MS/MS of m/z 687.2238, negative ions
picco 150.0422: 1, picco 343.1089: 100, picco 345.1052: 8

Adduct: [2M-H]-
Formula: C16H17ClN6O
Smiles: O=c1nc(NC2CCN(c3ccc(Cl)cc3)CC2)[nH]c2[nH]ncc12
Instrument: Bruker timsTOF Pro 2
Collision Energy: 40 eV
Ccs: 277.5
